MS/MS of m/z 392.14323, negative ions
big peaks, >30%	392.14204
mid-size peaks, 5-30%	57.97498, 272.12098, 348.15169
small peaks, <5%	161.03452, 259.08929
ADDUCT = [M-H]-
CANDIDATE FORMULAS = C22H23N3O2S (-1.5 ppm), C11H28N3O10P (-1.8 ppm), C14H25ClFN7OS (-2.2 ppm), C16H28ClN3O4S (+4.1 ppm), C19H25Cl2N5 (+4.6 ppm); 56 CHNOPSFCl formulas within 5 ppm
FORMULA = C22H23N3O2S
NEUTRAL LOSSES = CO2 (carbon dioxide) to 348.15169
NAME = 3-{4-[(3-methylphenyl)imino]-2-thioxo-1,3-diazaspiro[4.5]dec-1-yl}benzoic acid
SMILES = Cc1cccc(NC2=NC(=S)N(c3cccc(C(=O)O)c3)C23CCCCC3)c1
INSTRUMENT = Orbitrap ID-X
COLLISION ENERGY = NCE 20%
